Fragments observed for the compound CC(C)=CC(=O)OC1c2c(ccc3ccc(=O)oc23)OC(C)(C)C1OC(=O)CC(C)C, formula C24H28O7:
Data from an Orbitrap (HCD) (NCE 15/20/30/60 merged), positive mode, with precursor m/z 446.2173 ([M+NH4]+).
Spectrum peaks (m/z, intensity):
**strong, over 30%** 329.1389 [C19H21O5+]
**medium, 5 to 30%** 175.0394 [C10H7O3+], 245.0813 [C14H13O4+], 57.0698 [C4H9+], 227.0709 [C14H11O3+]
**weak, up to 5%** 217.0866 [C13H13O3+], 199.0758 [C13H11O2+], 171.0809 [C12H11O+], 199.0396 [C12H7O3+], 327.1233 [C19H19O5+], 85.0648 [C5H9O+], 143.0857
